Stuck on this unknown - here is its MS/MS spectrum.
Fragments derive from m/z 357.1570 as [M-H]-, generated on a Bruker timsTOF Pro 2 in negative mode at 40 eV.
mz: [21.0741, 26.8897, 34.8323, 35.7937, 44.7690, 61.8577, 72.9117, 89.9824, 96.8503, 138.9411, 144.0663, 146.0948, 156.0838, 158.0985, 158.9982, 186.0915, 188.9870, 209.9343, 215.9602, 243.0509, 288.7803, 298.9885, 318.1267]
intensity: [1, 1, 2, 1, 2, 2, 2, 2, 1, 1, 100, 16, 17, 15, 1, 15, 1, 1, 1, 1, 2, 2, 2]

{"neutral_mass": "358.1641", "formula": "C18H22N4O4", "rdbe": "10", "groups": "carboxylic acid, amide, benzene ring, morpholine", "smiles": "Cc1ccc(-n2nnc(CC(=O)N3CCOC(CC(=O)O)C3)c2C)cc1"}
